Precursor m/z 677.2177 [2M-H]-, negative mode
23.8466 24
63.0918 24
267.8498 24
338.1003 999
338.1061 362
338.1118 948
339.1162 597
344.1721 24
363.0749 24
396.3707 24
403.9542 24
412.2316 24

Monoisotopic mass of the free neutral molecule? 339.1140
What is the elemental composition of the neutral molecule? C16H21NO5S
rdbe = 7
Which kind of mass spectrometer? Bruker timsTOF Pro 2
Energy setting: 20 eV
